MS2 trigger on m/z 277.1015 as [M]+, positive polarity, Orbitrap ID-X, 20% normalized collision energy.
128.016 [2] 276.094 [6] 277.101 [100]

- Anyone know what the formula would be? C17H12FN3
- Translate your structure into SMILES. N#Cc1c(N)[nH]c2cc(C=Cc3cccc(F)c3)ccc12
